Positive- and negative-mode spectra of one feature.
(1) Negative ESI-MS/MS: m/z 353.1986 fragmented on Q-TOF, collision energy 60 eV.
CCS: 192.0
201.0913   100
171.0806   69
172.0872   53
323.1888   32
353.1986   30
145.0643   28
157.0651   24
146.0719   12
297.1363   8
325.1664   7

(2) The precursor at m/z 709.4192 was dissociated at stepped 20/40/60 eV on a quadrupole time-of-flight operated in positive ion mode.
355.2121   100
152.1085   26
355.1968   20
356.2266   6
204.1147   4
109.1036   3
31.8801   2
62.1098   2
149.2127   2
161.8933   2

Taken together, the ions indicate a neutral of 354.2059 from 353.1986 as [M-H]-, 354.2060 from 709.4192 as [2M+H]+.
Q: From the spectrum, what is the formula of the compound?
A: C20H26N4O2
Q: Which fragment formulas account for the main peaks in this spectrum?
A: from the [M-H]- precursor, 325.1664 C18H21N4O2-; 323.1888 C19H23N4O-; 297.1363 C16H17N4O2-; 172.0872 C10H10N3-; 146.0719 C8H8N3-
Q: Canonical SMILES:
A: O=C(CC1CC2CCC(C1)N2)Nc1ccc2[nH]c(C3CCCO3)nc2c1
